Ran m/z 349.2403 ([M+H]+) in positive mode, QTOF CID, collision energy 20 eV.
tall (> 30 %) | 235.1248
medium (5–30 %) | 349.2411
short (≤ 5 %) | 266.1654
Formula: C19H29FN4O
Fragments: 235.1248 C13H16FN2O+
Groups: amide, secondary amine, tertiary amine, aniline nitrogen, benzene ring, piperidine, piperazine
Smiles: CCN1CCN(c2ccc(C(=O)N(C)C3CCNCC3)cc2F)CC1
